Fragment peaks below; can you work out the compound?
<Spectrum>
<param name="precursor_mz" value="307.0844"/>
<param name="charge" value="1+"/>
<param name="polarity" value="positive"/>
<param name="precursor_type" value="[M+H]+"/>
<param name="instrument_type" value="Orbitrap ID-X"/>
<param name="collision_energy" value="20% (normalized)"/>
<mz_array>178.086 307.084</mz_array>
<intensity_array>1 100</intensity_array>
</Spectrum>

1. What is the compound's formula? C15H15ClN2O3
2. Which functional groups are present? amide; methoxy; benzene ring; pyridine; aryl chloride
3. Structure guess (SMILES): COc1cn(C)c(C(=O)NCc2ccc(Cl)cc2)cc1=O
